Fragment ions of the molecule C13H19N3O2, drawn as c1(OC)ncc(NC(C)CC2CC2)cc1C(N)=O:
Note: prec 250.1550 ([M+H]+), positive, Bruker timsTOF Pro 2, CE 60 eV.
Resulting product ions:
66.0344:218 78.0346:578[C5H4N+] 80.0368:280 80.0498:937[C5H6N+] 91.0289:153[C5H3N2+] 92.0496:769[C6H6N+] 93.0449:999[C5H5N2+] 94.0663:163[C6H8N+] 105.0452:702[C6H5N2+] 107.0608:358[C6H7N2+] 108.0318:865[C5H4N2O+] 108.0449:188[C6H6NO+] 117.0446:205 118.0521:141 119.0604:992[C7H7N2+] 121.0398:302[C6H5N2O+] 131.0612:189[C8H7N2+] 135.0551:586[C7H7N2O+] 163.0511:223[C8H7N2O2+]
Collision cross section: 162.6
